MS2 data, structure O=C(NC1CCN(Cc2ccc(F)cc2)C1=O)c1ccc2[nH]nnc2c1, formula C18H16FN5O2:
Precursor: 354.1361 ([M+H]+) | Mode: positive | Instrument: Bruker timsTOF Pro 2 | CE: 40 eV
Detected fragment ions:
	ion at 83.0297, 2
	ion at 90.0346, 33
	ion at 96.0453, 2
	ion at 109.0455, 67 "C7H6F+"
	ion at 118.0293, 100
	ion at 145.0514, 3 "C7H5N4+"
	ion at 146.0355, 92
	ion at 192.0822, 2 "C11H11FNO+"
CCS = 188.8
